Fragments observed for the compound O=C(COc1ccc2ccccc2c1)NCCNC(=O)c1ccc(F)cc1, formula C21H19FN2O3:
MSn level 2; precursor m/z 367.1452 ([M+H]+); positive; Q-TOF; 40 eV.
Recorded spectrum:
84.0684:12 85.0525:5 95.0299:17 123.0248:100 129.0697:2 157.0654:8 166.0669:27 227.1182:7 228.1012:3
